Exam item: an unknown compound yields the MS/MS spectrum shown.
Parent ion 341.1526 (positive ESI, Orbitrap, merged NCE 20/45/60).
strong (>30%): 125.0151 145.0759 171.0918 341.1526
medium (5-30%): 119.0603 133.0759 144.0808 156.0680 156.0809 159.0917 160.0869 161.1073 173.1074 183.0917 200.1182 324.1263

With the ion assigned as [M+H]+, the free molecule has mass 341.1526 - 1.0073 = 340.1453.
A 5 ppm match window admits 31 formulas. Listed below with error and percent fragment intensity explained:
C19H21ClN4 -0.4 ppm, 100%
C17H17FN6O +1.6 ppm, 87%
C15H22FN4O2P -3.3 ppm, 100%
C16H22ClFN4O -3.8 ppm, 94%
Candidate C19H21ClN4 preferred (-0.4 ppm, RDBE 11); candidates such as C15H22FN4O2P achieve the same coverage only with more heteroatom kinds.
Here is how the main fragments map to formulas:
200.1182 C12H14N3+, loss of C7H8ClN
183.0917 C12H11N2+, loss of C7H11ClN2
173.1074 C11H13N2+, loss of C8H9ClN2
171.0918 C11H11N2+, loss of C8H11ClN2
161.1073 C10H13N2+, loss of C9H9ClN2
145.0759 C9H9N2+, loss of C10H13ClN2
144.0808 C10H10N+, loss of C9H12ClN3
133.0759 C8H9N2+, loss of C11H13ClN2
125.0151 C7H6Cl+, loss of C12H16N4; chlorobenzyl
Substructure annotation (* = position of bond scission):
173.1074 *c1ccccc1NC1(*)CCNCC1
171.0918 *c1ccccc1NC1(*)CCNCC1
125.0151 *Cc1cccc(Cl)c1
Here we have Liproxstatin-1, C19H21ClN4, whose SMILES is Clc1cccc(CN=C2Nc3ccccc3NC23CCNCC3)c1.
